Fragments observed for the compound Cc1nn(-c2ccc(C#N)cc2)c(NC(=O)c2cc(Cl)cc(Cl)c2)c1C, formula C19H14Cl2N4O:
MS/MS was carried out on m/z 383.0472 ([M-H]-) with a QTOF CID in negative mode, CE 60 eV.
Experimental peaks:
**major (above 30% of base peak)** 117.0451, 118.0288 [C7H4NO-], 136.0513 [C6H6N3O-], 194.0358, 196.0515, 210.0669, 221.0474
**moderate (5-30%)** 142.0401, 166.0407, 192.0560 [C12H6N3-], 195.0312, 237.0769 [C13H9N4O-]
CCS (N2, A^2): 192.9
